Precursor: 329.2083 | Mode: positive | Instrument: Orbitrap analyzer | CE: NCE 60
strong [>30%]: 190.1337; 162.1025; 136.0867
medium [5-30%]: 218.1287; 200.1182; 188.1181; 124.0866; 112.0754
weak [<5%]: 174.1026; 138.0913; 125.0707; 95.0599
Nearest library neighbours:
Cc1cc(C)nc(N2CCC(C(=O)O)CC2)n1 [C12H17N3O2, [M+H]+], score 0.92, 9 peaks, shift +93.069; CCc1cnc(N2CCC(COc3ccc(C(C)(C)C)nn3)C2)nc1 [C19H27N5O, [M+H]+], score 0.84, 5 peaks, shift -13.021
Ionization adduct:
[M+H]+
neutral_monoisotopic_mass:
328.2012
Predicted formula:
C17H24N6O
Composition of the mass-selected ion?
C17H25N6O+
Annotate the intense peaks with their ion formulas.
190.1337 C11H16N3+, 162.1025 C9H12N3+, 136.0867 C7H10N3+
Which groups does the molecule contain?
amide; piperidine; pyrazole; pyrimidine
Proposed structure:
Cc1cc(C)nc(N2CCC(C(=O)NCCn3cccn3)CC2)n1
